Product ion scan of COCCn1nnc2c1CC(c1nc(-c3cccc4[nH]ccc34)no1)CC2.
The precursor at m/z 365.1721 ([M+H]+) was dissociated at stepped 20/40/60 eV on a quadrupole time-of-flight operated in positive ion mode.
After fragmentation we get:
[77.0387,4]
[94.0654,4]
[116.0500,4]
[117.0576,7]
[120.0813,18]
[131.0609,4]
[148.0773,4]
[152.1079,11]
[158.0719,14]
[208.1090,12]
[365.1727,100]
Collision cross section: 188.4
